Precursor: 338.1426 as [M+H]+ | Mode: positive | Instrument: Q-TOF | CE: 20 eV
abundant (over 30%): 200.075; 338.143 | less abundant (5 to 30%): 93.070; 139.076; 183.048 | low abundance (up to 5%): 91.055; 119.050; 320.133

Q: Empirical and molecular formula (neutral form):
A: C17H23NO4S
Q: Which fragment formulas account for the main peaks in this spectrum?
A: 200.075 C9H14NO2S+; 183.048 C9H11O2S+; 139.076 C8H11O2+; 93.070 C7H9+; 91.055 C7H7+
Q: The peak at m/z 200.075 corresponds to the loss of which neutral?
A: C8H10O2
Q: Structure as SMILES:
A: CS(=O)(=O)Cc1ccccc1CNC(=O)C1CC12CCOCC2
